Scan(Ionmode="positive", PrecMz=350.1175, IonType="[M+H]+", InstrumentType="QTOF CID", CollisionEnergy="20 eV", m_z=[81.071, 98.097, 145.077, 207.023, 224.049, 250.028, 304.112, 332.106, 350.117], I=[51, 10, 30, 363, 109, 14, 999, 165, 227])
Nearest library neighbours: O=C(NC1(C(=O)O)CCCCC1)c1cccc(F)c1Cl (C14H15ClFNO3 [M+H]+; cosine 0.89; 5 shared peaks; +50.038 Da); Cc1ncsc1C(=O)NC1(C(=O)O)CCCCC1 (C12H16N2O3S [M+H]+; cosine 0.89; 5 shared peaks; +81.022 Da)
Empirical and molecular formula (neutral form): C16H19N3O4S
What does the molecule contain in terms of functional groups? carboxylic acid, sulfonamide, benzene ring, pyrazole
Structure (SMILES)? CC1(C(=O)O)CCCC1NS(=O)(=O)c1cnn(-c2ccccc2)c1
